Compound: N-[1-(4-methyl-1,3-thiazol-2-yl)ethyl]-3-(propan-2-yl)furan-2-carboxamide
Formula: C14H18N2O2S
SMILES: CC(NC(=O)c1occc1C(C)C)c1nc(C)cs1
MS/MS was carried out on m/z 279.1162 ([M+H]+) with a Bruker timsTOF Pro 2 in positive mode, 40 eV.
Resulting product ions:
73.0111 | 116
81.0704 | 20 <C6H9+>
91.0546 | 29 <C7H7+>
109.0287 | 33
109.0650 | 24 <C7H9O+>
126.0375 | 999 <C6H8NS+>
137.0600 | 76 <C8H9O2+>
